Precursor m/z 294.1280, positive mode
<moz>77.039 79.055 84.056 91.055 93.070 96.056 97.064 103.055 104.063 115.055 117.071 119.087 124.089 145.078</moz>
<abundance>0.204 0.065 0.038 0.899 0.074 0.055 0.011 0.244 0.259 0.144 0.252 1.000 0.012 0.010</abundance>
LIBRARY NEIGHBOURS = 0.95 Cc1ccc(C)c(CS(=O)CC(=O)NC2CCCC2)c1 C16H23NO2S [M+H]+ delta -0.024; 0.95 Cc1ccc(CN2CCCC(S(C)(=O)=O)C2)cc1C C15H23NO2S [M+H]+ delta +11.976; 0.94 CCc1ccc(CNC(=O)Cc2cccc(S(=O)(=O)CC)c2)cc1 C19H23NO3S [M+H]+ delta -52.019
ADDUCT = [M+H]+
NEUTRAL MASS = 293.1198
FORMULA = C14H19N3O2S
PRECURSOR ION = C14H20N3O2S+
SMILES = CCn1c(C)nnc1S(=O)(=O)Cc1cc(C)ccc1C
INSTRUMENT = Bruker timsTOF Pro 2
COLLISION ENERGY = 60 eV
